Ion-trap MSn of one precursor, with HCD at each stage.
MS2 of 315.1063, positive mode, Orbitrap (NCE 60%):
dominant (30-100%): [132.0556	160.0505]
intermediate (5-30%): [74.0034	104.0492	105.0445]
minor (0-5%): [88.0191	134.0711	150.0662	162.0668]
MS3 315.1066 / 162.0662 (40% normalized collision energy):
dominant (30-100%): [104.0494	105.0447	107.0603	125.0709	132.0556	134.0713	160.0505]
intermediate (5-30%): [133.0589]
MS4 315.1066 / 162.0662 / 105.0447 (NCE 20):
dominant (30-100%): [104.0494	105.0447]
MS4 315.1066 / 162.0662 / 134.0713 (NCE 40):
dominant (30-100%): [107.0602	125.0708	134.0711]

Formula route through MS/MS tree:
C13H14F3N4O2+, minus C5H6F3NO gives C8H8N3O+, minus C2H3NO gives C6H5N2+
C13H14F3N4O2+, minus C5H6F3NO gives C8H8N3O+, minus CO gives C7H8N3+
1. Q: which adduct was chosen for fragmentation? [M+H]+
2. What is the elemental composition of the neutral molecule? C13H13F3N4O2
3. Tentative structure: Nc1ccn2ncc(C(=O)N3CCOC(C(F)(F)F)C3)c2c1
